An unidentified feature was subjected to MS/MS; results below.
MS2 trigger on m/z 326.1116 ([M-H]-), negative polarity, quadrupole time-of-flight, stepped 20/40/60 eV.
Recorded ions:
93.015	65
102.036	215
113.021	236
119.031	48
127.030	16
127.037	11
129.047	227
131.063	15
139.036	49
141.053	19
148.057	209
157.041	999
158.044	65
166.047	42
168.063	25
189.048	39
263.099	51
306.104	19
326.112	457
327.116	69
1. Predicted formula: C18H15F2N3O
2. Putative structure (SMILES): N#Cc1cccc(CNC(=O)N2CCc3c(F)ccc(F)c3C2)c1
